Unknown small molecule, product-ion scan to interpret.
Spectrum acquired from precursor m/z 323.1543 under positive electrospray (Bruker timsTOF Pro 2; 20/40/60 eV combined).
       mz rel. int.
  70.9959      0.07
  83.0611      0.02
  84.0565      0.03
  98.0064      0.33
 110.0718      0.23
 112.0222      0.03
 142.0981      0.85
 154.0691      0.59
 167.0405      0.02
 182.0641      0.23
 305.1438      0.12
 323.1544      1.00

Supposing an [M+H]+ ion, M works out to 323.1543 - 1.0073 = 322.1470 Da.
For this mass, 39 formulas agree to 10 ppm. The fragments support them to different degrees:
C12H23FN4O3S -1.4 ppm, 100%
C15H22N4O2S +2.1 ppm, 100%
C12H26N4O2S2 -8.4 ppm, 85%
Coverage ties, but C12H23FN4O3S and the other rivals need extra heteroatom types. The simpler C15H22N4O2S is right (+2.1 ppm; RDBE 7).
Observed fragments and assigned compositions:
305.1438 C15H21N4OS+, loss of water (H2O)
182.0641 C9H12NOS+, loss of C6H11N3O
154.0691 C8H12NS+, loss of C7H11N3O2
142.0981 C6H12N3O+, loss of C9H11NOS
110.0718 C5H8N3+, loss of C10H15NO2S
98.0064 C4H4NS+, loss of C11H19N3O2
The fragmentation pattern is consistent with CC(C)(C)c1nc(CC(=O)Nc2ccn(CCOC)n2)cs1, formula C15H22N4O2S.
